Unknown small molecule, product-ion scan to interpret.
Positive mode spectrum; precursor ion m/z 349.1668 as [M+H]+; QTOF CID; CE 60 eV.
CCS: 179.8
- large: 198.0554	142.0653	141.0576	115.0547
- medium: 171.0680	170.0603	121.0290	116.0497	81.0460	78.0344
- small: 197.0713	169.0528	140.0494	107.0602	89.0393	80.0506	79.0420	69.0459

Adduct [M+H]+ -> M = 349.1668 - 1.0073 = 348.1595 Da
60 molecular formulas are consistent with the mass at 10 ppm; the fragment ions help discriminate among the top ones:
C17H21FN4O3 -0.7 ppm, 97%
C18H25N2O3P -2.2 ppm, 98%
C20H20N4O2 +2.6 ppm, 96%
C10H21FN10OS -2.7 ppm, 78%
C10H18F2N10O2 +3.7 ppm, 78%
Fragment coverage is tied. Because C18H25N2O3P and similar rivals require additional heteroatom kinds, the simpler C20H20N4O2 is chosen (+2.6 ppm; RDBE 13).
Fragment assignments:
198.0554 C12H8NO2+, loss of C8H13N3
170.0603 C11H8NO+, loss of C9H13N3O
142.0653 C10H8N+, loss of C10H13N3O2
141.0576 C10H7N+, loss of C10H14N3O2
121.0290 C7H5O2+, loss of C13H16N4
116.0497 C8H6N+, loss of C12H15N3O2
78.0344 C5H4N+, loss of C15H17N3O2
Cleavage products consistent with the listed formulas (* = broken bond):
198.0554 *C(=O)c1ccc(Oc2cccnc2)cc1
170.0603 *c1ccc(Oc2cccnc2)cc1
121.0290 *Oc1ccc(C(*)=O)cc1
78.0344 *c1cccnc1
The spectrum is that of 3-{4-[2-(1H-pyrazol-4-yl)piperidine-1-carbonyl]phenoxy}pyridine, C20H20N4O2, SMILES c1cc(Oc2cccnc2)ccc1C(=O)N1CCCCC1c1cn[nH]c1.
